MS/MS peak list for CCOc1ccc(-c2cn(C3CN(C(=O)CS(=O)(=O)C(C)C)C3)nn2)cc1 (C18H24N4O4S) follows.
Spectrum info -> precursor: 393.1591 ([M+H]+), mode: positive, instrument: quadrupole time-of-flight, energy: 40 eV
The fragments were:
          MZ    Rel. Int.
=========================
     190.098          100
     132.045           66
     107.050           43
      98.061           31
     172.077           19
     216.114           15
     135.081           15
     200.107           14
     160.077           13
      96.045           10
     189.090            9
     188.106            8
      68.050            8
     145.065            7
     215.118            5
     134.060            5
     228.113            5
      81.034            4
     133.066            4
     146.061            4
CCS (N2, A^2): 196.9
